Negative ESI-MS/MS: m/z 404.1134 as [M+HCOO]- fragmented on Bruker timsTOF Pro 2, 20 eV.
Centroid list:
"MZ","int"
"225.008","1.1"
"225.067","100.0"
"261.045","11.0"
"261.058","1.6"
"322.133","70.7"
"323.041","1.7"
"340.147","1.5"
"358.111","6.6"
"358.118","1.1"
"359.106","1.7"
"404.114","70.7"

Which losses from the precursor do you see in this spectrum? CH2O2 (formic acid from the adduct) to 358.111. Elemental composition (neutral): C17H18ClN5O2. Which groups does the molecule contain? amide, alcohol, nitrile, benzene ring, piperidine, aryl chloride. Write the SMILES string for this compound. c1(C(=O)N2CCCC(O)(Cc3nncn3C)C2)cc(C#N)ccc1Cl.
